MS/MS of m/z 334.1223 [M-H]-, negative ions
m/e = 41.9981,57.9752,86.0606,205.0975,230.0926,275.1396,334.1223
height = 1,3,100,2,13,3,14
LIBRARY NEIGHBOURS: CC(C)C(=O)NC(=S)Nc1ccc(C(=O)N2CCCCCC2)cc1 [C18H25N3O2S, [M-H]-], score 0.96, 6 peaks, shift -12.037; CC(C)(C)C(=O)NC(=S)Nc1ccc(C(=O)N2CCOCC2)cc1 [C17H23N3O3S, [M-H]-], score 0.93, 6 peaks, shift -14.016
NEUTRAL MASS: 335.1304
FORMULA: C16H21N3O3S
FRAGMENTS: 86.0606 C4H8NO-
SMILES: CC(C)C(=O)NC(=S)Nc1ccccc1C(=O)N1CCOCC1
INSTRUMENT: Orbitrap ID-X
COLLISION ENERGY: NCE 20%
